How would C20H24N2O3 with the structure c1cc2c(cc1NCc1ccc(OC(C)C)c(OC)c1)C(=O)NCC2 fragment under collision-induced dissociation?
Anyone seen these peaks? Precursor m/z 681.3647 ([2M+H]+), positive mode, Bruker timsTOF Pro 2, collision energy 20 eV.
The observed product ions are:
>30%: 179.107, 341.187 | 5-30%: 137.060, 299.140 | <5%: 339.171
